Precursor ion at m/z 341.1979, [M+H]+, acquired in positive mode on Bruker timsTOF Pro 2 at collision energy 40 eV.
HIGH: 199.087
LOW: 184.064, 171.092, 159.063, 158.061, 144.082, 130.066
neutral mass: 340.1899
candidate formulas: C16H25FN4O3 (-1.3 ppm), C19H24N4O2 (+2.1 ppm), C15H29FO7 (+2.6 ppm), C18H28O6 (+6.0 ppm), C12H21FN10O (+6.6 ppm); 39 CHNOPSFCl formulas within 10 ppm
formula: C19H24N4O2
rdbe: 10
smiles: Cc1ccccc1-n1ncc(C(=O)N2CC3OCCN(C)C3C2)c1C
